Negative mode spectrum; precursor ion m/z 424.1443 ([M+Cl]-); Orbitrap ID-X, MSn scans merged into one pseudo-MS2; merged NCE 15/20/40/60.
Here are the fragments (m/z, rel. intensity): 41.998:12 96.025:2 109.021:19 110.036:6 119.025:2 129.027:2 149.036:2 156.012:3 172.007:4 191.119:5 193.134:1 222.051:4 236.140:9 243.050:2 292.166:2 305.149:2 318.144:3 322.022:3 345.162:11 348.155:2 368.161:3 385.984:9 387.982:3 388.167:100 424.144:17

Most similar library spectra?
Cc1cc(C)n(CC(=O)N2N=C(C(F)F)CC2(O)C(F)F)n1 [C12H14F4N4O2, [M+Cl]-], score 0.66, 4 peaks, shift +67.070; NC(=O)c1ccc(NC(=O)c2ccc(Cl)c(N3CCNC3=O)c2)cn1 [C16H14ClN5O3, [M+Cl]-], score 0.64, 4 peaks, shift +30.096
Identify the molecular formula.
C17H25F2N3O5
Diagnostic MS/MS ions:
41.998 = cyanate
Predicted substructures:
amide, alcohol, pyrimidine
Write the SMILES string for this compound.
CCCC(CCC)C(=O)Nc1ccn(C2OC(CO)C(O)C2(F)F)c(=O)n1
